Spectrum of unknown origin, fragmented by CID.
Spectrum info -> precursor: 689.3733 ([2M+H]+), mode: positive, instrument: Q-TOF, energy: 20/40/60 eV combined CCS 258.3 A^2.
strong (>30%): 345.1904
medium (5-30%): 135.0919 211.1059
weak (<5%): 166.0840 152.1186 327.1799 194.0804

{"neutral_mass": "344.1824", "precursor_ion": "C32H47F6N8O2+", "fragments": "166.0840 C7H11F3N+; 152.1186 C8H14N3+; 135.0919 C8H11N2+", "formula": "C16H23F3N4O", "rdbe": "6", "groups": "amide; tertiary amine; piperidine; pyrazole; trifluoromethyl", "smiles": "O=C(NCc1[nH]nc2c1CCCC2)C1CCCN(CC(F)(F)F)C1"}
